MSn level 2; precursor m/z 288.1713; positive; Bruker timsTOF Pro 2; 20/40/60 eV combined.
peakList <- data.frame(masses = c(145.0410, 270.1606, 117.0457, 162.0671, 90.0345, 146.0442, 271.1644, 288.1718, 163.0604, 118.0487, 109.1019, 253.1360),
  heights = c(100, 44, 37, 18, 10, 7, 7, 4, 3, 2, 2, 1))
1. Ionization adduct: [M+H]+
2. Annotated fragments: 270.1606 C16H20N3O+; 145.0410 C8H5N2O+; 117.0457 C7H5N2+
3. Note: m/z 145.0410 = C8H5N2O+
4. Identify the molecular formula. C16H21N3O2
5. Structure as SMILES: CC1CCC(O)(CNC(=O)c2cc3cccnc3[nH]2)CC1
